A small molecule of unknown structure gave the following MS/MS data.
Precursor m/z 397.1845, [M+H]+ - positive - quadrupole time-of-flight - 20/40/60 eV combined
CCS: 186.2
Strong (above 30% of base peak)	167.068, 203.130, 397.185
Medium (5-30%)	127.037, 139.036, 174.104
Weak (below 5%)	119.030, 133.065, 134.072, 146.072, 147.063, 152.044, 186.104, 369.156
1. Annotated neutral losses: C2H4 (ethylene) to 369.156
2. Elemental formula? C22H22F2N4O
3. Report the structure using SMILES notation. O=C(N1CCCC(c2nnc3ccccn23)C1)C1(c2ccc(F)cc2F)CCC1
4. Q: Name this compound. 1-[1-(2,4-difluorophenyl)cyclobutanecarbonyl]-3-{[1,2,4]triazolo[4,3-a]pyridin-3-yl}piperidine
